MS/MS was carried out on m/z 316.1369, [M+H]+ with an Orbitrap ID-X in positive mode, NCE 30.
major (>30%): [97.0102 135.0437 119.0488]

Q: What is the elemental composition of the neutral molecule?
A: C18H21NO2S
Q: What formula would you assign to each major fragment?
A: 119.0488 C8H7O+; 97.0102 C5H5S+
Q: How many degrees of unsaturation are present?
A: 9
Q: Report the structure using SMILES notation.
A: Cc1ccccc1C(=O)N(Cc1cccs1)C1CCOCC1
